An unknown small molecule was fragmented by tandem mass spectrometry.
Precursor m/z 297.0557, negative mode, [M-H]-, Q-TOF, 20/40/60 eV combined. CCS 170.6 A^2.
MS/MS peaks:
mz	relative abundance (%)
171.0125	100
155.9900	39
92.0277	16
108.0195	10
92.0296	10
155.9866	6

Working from [M-H]-: M = 297.0557 + 1.0073 = 298.0630 Da.
Searched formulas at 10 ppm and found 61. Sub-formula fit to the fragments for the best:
C11H12FN4O3P -0.4 ppm, 100%
C12H12ClFN4O2 -1.0 ppm, 100%
C12H14N2O5S +2.1 ppm, 100%
C7H9F3N6O4 -2.6 ppm, 100%
C8H13F2N4O4P -4.3 ppm, 100%
Fragment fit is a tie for C12H14N2O5S and C7H9F3N6O4. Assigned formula C12H14N2O5S (+2.1 ppm, RDBE 7).
Reading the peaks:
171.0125 C7H7O3S-, loss of C5H6N2O2
92.0277 C6H4O-, loss of C6H9N2O4S
These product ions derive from CS(=O)(=O)c1ccc(OCC(=O)N2CCNC2=O)cc1, molecular formula C12H14N2O5S.
